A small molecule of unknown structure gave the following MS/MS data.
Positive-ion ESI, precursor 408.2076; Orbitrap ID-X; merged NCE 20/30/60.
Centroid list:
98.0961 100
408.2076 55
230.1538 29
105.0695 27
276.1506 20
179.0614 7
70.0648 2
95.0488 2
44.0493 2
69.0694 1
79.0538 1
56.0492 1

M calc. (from [M+H]+): 408.2076 - 1.0073 = 407.2003 Da
Accurate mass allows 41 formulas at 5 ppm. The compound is C24H26FN3O2 (-1.4 ppm, 13 rings plus double bonds).
Working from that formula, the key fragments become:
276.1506 C15H19FN3O+, loss of C9H8O
230.1538 C15H20NO+, loss of C9H7FN2O
179.0614 C9H8FN2O+, loss of C15H19NO
105.0695 C8H9+, loss of C16H18FN3O2
98.0961 C6H12N+, loss of C18H15FN2O2
Hence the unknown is Cc1cccc(CC(=O)N2CCC(Cn3c(C)nc4cc(F)ccc4c3=O)CC2)c1, corresponding to C24H26FN3O2.
